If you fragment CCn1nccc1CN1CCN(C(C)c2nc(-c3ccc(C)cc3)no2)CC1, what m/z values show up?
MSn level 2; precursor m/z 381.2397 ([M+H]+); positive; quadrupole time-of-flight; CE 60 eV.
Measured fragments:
SMALL (up to 5%): [111.0917 [C6H11N2+],97.0763 [C5H9N2+],95.0607 [C5H7N2+]]
MEDIUM (5 to 30%): [112.0999 [C6H12N2+]]
LARGE (over 30%): [109.0762 [C6H9N2+],81.0451 [C4H5N2+]]
CCS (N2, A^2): 195.8
